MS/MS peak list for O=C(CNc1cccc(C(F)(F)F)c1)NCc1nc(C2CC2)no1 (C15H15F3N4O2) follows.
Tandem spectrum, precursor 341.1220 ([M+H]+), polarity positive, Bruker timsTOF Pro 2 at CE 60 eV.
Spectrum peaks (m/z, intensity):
strong (>30%): 174.0528 [C8H7F3N+] 127.0356 [C7H5F2+] 145.0263 [C7H4F3+]
medium (5-30%): 154.0470
weak (<5%): 105.0588 134.0405 [C8H5FN+] 126.0274 95.0293 104.0485 [C7H6N+]
Collision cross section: 171.9
